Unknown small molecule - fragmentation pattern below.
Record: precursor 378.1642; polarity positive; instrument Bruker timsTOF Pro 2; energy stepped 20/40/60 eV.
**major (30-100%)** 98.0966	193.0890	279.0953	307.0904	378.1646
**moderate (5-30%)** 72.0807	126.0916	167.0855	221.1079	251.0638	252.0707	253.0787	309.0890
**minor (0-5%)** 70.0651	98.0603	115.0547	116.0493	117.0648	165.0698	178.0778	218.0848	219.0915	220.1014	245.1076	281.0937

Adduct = [M+H]+
Precursor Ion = C22H24N3OS+
Neutral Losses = C4H9N (pyrrolidine) to 307.0904
Formula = C22H23N3OS
Groups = amide; thioether; benzene ring; pyrrolidine; imidazole
Name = 2-[(4,5-diphenyl-1H-imidazol-2-yl)sulfanyl]-1-(pyrrolidin-1-yl)propan-1-one
Smiles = O=C(C(C)Sc1nc(-c2ccccc2)c(-c2ccccc2)[nH]1)N1CCCC1
